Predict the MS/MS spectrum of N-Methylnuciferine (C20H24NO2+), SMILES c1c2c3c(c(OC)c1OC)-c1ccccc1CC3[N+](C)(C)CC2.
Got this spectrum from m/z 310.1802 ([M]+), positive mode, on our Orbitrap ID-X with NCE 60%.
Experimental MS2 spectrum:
'58.0648' '100' / '179.0853' '5' / '191.0853' '6' / '203.0854' '5' / '205.1012' '3' / '207.0804' '8' / '218.0725' '7' / '219.0804' '14' / '221.0594' '5' / '221.0961' '7' / '233.0960' '5' / '234.1038' '26' / '235.0753' '43' / '249.0910' '4' / '250.0987' '22' / '265.1223' '8'
